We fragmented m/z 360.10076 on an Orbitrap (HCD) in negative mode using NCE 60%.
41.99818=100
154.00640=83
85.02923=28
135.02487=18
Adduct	[M-H]-
Candidate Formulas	C19H20ClNO4 (-0.1 ppm), C13H12F5N7 (+1.7 ppm), C15H21F2N3OS2 (-3.8 ppm); 47 CHNOPSFCl formulas within 5 ppm
Formula	C19H20ClNO4
Rdbe	10
Class	Benzene and substituted derivatives / Phenoxyacetic acid derivatives
Groups	carboxylic acid, amide, benzene ring, aryl chloride
Smiles	CC(C)(Oc1ccc(CCNC(=O)c2ccc(Cl)cc2)cc1)C(=O)O
Name	bezafibrate
